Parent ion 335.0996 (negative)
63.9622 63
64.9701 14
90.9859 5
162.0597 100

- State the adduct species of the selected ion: [M-H]-
- Enter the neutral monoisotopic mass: 336.1068
- From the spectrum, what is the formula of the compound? C12H18F2N4O3S
- Can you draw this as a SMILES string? CC1CCN(C(=O)Nc2cnn(CC(F)F)c2)CCS1(=O)=O
- Instrument: Orbitrap ID-X
- Which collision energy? NCE 30
